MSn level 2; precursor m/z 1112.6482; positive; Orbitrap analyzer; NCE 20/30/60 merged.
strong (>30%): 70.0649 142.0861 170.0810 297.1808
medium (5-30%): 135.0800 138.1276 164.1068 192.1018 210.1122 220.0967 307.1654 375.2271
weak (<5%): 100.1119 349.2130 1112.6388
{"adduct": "[M+H]+", "neutral_mass": "1111.6417", "formula": "C57H89N7O15", "rdbe": "17", "groups": "lactone; amide; lactam; ketone; alcohol; methoxy; benzene ring", "smiles": "C1(C(C)C)OC(=O)CC(O)C(C(C)CC)NC(=O)C(NC(=O)C(CC(C)C)N(C)C(=O)C2CCCN2C(=O)C(C)O)C(C)OC(=O)C(Cc2ccc(OC)cc2)N(C)C(=O)C2CCCN2C(=O)C(CC(C)C)NC(=O)C(C)C1=O", "name": "Didemnin B"}
